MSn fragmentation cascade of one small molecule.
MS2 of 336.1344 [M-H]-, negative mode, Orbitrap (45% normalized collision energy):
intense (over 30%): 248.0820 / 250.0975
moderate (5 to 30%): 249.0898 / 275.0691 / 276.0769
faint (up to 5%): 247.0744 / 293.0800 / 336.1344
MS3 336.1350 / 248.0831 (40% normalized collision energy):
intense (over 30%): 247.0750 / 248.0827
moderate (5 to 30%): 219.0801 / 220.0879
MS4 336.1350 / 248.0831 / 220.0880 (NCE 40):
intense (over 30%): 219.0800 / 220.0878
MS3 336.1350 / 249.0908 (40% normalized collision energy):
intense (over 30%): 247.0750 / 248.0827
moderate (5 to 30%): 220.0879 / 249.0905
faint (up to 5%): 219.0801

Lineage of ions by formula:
C19H18N3O3-, minus C4H8O2 gives C15H10N3O-, minus CO gives C14H10N3-
C19H18N3O3-, minus C4H7O2 gives C15H11N3O-
Formula: C19H19N3O3. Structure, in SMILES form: Cc1ccc2c(Nc3ccc(O)cc3)c(C(=O)OC(C)C)cnc2n1. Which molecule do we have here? PROPAN-2-YL 4-[(4-HYDROXYPHENYL)AMINO]-7-METHYL-1,8-NAPHTHYRIDINE-3-CARBOXYLATE.
